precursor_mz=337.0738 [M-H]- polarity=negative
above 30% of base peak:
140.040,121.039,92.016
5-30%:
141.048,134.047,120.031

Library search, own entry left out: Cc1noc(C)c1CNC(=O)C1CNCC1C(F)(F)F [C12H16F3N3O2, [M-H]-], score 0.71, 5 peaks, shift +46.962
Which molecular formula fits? C14H15ClF4N2O
Give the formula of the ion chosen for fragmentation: C14H14ClF4N2O-
What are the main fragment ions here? 141.048 C8H10Cl-, 140.040 C8H9Cl-
Which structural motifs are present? amide, secondary amine, benzene ring, pyrrolidine, trifluoromethyl, aryl fluoride, aryl chloride
Canonical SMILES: O=C(NCCc1ccc(F)cc1Cl)C1CNCC1C(F)(F)F
Instrument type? Bruker timsTOF Pro 2
Energy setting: 40 eV
Collision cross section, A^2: 169.7
